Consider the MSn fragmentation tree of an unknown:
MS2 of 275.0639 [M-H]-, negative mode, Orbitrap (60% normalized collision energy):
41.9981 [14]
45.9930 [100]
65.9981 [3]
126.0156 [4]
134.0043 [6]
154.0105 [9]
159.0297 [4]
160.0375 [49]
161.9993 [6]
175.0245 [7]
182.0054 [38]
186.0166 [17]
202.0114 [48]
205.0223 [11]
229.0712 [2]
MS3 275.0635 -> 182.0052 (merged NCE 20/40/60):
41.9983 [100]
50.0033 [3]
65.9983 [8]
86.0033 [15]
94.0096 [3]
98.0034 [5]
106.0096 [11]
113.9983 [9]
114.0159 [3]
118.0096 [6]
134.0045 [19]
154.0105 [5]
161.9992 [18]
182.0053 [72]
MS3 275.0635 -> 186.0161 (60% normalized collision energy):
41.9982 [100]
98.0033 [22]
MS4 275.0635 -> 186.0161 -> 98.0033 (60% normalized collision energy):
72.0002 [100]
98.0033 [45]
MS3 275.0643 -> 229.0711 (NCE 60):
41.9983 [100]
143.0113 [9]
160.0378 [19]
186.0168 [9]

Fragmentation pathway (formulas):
C11H10F3N2O3- -(NO2)-> C11H10F3NO-
1. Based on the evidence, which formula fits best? C11H11F3N2O3
2. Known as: flutamide
3. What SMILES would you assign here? CC(C)C(=O)Nc1ccc([N+](=O)[O-])c(C(F)(F)F)c1
